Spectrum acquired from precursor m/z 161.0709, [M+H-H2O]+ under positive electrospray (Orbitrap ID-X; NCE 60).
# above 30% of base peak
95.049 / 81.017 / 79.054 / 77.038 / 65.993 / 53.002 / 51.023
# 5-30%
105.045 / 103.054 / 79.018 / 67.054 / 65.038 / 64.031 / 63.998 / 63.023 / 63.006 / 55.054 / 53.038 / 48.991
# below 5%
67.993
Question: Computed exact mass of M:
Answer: 178.0742
Question: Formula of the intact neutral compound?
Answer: C9H10N2O2
Question: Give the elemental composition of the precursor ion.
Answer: C9H9N2O+
Question: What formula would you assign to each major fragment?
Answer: 105.045 C6H5N2+, 53.038 C4H5+, 51.023 C4H3+
Question: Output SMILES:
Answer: O=C(O)c1cc2n(n1)CC1(CC1)C2
